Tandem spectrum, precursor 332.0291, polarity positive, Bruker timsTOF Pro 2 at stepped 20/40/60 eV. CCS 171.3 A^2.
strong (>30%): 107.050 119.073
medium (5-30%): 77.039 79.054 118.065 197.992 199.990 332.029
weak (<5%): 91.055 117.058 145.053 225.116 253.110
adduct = [M+H]+
neutral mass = 331.0208
precursor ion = C16H15BrNO2+
fragments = 197.992 C8H9BrN+, 119.073 C8H9N+, 118.065 C8H8N+, 117.058 C8H7N+, 107.050 C7H7O+, 79.054 C6H7+, 77.039 C6H5+
diagnostic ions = 91.055 = benzyl/tropylium; 77.039 = phenyl
formula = C16H14BrNO2
rdbe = 10
groups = amide, phenol, benzene ring, aryl bromide
smiles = c1ccc(CC(=O)N2CCc3cc(Br)ccc32)cc1O
